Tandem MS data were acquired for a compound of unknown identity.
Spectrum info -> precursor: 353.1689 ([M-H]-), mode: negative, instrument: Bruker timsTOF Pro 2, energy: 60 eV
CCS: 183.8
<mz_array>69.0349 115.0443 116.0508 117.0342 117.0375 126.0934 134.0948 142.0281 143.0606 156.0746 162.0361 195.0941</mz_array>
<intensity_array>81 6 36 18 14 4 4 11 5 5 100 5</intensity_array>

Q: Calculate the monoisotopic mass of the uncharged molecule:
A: 354.1755
Q: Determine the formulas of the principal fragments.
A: 162.0361 C9H5FNO-, 116.0508 C8H6N-, 69.0349 C4H5O-
Q: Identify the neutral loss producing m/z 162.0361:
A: C9H18FNO2
Q: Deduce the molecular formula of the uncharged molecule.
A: C18H24F2N2O3
Q: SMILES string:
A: CC1CN(C(=O)NC(c2ccccc2)C(F)F)CC2(CCOCC2)O1
